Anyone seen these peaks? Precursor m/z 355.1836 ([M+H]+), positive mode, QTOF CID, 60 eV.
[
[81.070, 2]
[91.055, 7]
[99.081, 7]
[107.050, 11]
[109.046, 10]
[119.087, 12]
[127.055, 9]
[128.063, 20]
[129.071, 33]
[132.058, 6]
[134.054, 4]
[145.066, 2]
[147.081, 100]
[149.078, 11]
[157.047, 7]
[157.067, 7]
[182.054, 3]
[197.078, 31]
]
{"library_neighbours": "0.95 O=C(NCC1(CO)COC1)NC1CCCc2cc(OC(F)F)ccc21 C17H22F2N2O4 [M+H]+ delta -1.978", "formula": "C18H24F2N2O3", "fragments": "197.078 C11H11F2O+; 182.054 C10H8F2O+; 157.047 C8H7F2O+; 99.081 C6H11O+; 91.055 C7H7+", "groups": "urea; benzene ring", "smiles": "O=C(NCC1CCOCC1)NC1CCCc2cc(OC(F)F)ccc21", "name": "3-[6-(difluoromethoxy)-1,2,3,4-tetrahydronaphthalen-1-yl]-1-[(oxan-4-yl)methyl]urea"}
